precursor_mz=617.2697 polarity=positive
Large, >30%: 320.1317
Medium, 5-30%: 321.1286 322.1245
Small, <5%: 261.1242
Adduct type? [2M+Na]+. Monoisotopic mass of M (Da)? 297.1399. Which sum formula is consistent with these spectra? C15H23NO3S. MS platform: Bruker timsTOF Pro 2. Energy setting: 40 eV. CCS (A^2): 242.9.
